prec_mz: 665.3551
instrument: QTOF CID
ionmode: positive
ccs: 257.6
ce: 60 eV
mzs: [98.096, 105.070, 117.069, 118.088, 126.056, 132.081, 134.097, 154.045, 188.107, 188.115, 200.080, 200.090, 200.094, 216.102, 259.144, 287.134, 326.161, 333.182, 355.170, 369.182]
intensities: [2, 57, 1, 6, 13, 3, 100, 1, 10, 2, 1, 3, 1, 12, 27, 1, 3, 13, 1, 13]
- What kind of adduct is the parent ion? [2M+H]+
- So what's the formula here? C18H24N2O4
- Which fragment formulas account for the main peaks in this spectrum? 333.182 C18H25N2O4+, 259.144 C15H19N2O2+, 134.097 C9H12N+, 126.056 C6H8NO2+, 105.070 C8H9+
- Identify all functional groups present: ester, amide, lactam, benzene ring
- Please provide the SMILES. CCOC(=O)C(C)NC(=O)C1CC(=O)N(CCc2ccccc2)C1
